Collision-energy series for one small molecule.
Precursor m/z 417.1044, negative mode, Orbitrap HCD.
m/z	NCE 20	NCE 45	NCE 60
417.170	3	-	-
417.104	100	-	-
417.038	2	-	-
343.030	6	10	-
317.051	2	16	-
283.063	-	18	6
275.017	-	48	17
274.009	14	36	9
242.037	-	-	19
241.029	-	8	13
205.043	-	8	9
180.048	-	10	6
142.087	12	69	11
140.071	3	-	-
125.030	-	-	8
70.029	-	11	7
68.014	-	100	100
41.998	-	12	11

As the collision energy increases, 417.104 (C21H22ClN2O3S-) gives way to 68.014 (C3H2NO-) as the dominant ion.
adduct: [M-H]-
formula: C21H23ClN2O3S
smiles: Cc1sc2c(c1C)C(c1ccc(Cl)cc1)=NC(CC(=O)OC(C)(C)C)C(=O)N2
